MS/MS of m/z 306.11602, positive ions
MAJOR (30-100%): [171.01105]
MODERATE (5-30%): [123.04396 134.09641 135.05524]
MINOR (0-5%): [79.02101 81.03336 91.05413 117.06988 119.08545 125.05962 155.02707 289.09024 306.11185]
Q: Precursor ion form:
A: [M+H]+
Q: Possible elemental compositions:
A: C14H13F2N5O (-0.2 ppm), C10H18F3NO6 (+0.4 ppm), C16H19NO3S (+0.6 ppm), C9H19N7OS2 (-1.7 ppm), C11H19F4NO2S (+4.9 ppm); 19 CHNOPSFCl formulas within 5 ppm
Q: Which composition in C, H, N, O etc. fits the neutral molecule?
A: C16H19NO3S
Q: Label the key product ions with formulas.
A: 171.01105 C7H7O3S+; 134.09641 C9H12N+; 91.05413 C7H7+
Q: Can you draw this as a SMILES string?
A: COc1ccc(S(=O)(=O)NCCCc2ccccc2)cc1
Q: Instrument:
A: Orbitrap ID-X
Q: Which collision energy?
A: NCE 20%
